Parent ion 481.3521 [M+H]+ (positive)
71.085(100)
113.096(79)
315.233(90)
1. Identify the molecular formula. C28H48O6
2. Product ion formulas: 315.233 C21H31O2+, 113.096 C7H13O+, 71.085 C5H11+
3. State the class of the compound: Lipids and lipid-like molecules > Steroids and steroid derivatives > Steroid lactones
4. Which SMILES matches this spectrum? CC(C)C(C)C(O)C(O)C(C)C1CCC2C3COC(=O)C4CC(O)C(O)CC4(C)C3CCC12C
5. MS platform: Orbitrap ID-X
6. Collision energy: 20% (normalized)
